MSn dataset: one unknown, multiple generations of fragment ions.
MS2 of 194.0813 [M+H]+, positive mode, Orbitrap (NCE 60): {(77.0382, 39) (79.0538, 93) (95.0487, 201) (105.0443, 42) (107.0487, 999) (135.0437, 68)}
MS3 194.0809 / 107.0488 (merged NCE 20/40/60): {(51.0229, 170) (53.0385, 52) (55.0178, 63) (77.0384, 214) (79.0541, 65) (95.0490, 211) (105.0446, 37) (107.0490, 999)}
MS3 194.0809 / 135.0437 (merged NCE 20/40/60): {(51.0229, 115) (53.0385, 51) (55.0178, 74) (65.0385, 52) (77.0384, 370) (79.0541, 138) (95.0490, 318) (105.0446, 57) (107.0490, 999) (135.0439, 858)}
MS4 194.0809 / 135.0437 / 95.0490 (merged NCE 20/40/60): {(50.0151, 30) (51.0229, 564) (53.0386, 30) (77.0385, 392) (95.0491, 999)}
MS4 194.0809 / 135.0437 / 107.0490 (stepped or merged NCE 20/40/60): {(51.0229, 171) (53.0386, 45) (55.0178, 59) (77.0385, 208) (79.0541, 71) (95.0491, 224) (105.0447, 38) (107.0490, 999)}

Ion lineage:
C10H12NO3+, minus C3H5NO2 gives C7H7O+
C10H12NO3+, minus C2H5NO gives C8H7O2+, minus C2O gives C6H7O+
C10H12NO3+, minus C2H5NO gives C8H7O2+, minus CO gives C7H7O+
formula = C10H11NO3
smiles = CC(=O)NCc1ccc(C(=O)O)cc1
name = 4-(acetamidomethyl)benzoic acid
